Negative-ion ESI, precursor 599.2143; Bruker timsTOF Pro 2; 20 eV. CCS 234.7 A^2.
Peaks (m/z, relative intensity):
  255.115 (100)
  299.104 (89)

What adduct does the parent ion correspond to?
[2M-H]-
Q: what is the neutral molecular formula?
C16H16N2O4
Interpreted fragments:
299.104 C16H15N2O4-; 255.115 C15H15N2O2-
Best-matching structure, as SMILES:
Cc1nc(C2CC2)oc1C(=O)Nc1cccc(CC(=O)O)c1
